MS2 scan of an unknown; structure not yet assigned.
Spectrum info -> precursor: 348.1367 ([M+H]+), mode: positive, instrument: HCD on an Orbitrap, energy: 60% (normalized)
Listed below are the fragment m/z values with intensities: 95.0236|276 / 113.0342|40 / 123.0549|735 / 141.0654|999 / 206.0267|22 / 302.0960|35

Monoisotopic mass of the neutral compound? 347.1304. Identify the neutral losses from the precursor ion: C2H6O (ethanol) to 302.0960. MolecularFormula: C17H21N3O3S. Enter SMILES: CCOC(=O)c1c(NC(=O)c2ccn(CC)n2)sc2c1CCCC2.
